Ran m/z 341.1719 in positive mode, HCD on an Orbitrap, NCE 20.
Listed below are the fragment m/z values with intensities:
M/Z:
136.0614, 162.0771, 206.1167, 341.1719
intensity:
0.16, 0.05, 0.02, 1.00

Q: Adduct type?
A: [M+H]+
Q: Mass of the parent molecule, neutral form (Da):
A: 340.1648
Q: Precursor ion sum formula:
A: C17H21N6O2+
Q: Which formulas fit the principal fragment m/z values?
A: 162.0771 C7H8N5+; 136.0614 C5H6N5+
Q: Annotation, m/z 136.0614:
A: C5H6N5+
Q: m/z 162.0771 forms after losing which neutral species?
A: C10H13NO2
Q: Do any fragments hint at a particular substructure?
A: 136.0614 = protonated adenine
Q: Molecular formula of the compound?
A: C17H20N6O2
Q: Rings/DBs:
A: 11
Q: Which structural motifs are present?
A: amide, methoxy, benzene ring, imidazole, pyrimidine
Q: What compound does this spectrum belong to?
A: 2-(6-amino-9H-purin-9-yl)-N-(3-methoxy-2,4-dimethylphenyl)propanamide
Q: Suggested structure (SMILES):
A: COc1c(C)ccc(NC(=O)C(C)n2cnc3c(N)ncnc32)c1C
